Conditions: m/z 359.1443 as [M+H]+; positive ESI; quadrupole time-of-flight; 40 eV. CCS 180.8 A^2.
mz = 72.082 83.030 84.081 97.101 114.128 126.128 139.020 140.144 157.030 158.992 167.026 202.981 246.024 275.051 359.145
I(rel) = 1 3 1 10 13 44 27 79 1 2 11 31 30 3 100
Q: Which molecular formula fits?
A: C16H23FN2O4S
Q: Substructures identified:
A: carboxylic acid, tertiary amine, sulfonamide, benzene ring, piperidine, aryl fluoride
Q: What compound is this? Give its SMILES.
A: CC1(C)CCCN(CCNS(=O)(=O)c2cc(F)cc(C(=O)O)c2)C1
